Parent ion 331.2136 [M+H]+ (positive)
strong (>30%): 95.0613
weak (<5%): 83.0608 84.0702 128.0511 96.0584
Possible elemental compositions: C9H28FN8O2P (+1.9 ppm), C18H26N4O2 (+2.3 ppm), C15H30ClF3N2 (+4.1 ppm), C15H30N4O2S (-7.9 ppm); 20 CHNOPSFCl formulas within 10 ppm. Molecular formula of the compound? C18H26N4O2. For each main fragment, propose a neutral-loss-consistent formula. 95.0613 C5H7N2+. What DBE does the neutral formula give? 8. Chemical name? 1-[2-(2-methoxyphenoxy)ethyl]-4-[(1-methyl-1H-pyrazol-4-yl)methyl]piperazine. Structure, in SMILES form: COc1ccccc1OCCN1CCN(Cc2cnn(C)c2)CC1. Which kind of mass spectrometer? Bruker timsTOF Pro 2. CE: 60 eV. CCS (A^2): 179.7.
